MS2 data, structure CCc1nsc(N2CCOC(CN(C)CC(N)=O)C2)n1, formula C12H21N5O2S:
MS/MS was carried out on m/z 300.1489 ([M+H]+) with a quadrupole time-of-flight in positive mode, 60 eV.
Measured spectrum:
strong (>30%): 69.045 [C3H5N2+] 74.006 88.022 98.060 [C5H8NO+] 101.017 [C3H5N2S+] 123.055 [C6H7N2O+]
medium (5-30%): 82.064 [C5H8N+] 86.006
CCS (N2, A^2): 161.7
